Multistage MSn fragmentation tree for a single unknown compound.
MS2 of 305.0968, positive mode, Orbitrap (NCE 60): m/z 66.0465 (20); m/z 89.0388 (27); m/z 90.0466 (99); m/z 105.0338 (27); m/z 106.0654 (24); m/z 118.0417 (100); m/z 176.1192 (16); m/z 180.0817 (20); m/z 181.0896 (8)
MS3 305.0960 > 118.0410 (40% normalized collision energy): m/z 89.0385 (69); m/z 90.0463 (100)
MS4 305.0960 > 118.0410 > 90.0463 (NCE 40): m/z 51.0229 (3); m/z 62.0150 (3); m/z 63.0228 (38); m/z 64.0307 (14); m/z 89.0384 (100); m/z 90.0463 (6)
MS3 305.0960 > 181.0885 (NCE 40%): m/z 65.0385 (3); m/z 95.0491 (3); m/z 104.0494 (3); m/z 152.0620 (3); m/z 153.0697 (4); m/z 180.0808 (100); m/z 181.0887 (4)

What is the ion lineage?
C15H17N2O3S+ -(C7H11N2O2S)-> C8H6O+ -(CO)-> C7H6+
1. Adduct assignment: [M+H]+
2. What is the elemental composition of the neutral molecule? C15H16N2O3S
3. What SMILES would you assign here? C(N)(=O)c1ccc(CNc2ccc(S(C)(=O)=O)cc2)cc1
